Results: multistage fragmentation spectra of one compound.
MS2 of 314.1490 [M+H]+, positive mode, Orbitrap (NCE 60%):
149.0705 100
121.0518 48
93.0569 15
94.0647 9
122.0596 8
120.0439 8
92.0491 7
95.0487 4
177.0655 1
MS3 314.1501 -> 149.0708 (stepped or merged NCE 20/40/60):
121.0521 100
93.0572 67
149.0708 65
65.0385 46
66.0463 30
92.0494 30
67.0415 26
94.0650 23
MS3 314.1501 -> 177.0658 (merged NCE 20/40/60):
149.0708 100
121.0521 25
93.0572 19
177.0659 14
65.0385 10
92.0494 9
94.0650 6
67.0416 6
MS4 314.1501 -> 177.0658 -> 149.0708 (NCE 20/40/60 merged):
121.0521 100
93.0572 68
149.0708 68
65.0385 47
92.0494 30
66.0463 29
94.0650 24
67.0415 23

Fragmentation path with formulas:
C17H20N3O3+ -(C9H11NO2)-> C8H9N2O+
C17H20N3O3+ -(C8H11NO)-> C9H9N2O2+ -(CO)-> C8H9N2O+
Formula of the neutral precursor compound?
C17H19N3O3
Any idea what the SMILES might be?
C(=O)(Cn1nc(C2CC2)ccc1=O)Nc1ccc(OC)cc1C
